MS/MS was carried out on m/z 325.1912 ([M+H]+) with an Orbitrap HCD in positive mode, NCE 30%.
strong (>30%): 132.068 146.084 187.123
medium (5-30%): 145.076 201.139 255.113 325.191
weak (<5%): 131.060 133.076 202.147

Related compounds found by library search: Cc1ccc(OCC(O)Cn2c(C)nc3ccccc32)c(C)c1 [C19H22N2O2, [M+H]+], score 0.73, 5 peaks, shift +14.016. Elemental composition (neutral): C20H24N2O2. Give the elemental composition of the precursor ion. C20H25N2O2+. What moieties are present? methoxy; benzene ring; imidazole. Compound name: 2-[(4-methoxyphenoxy)methyl]-1-(2-methylbutyl)-1H-benzimidazole. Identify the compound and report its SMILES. CCC(C)Cn1c(COc2ccc(OC)cc2)nc2ccccc21.
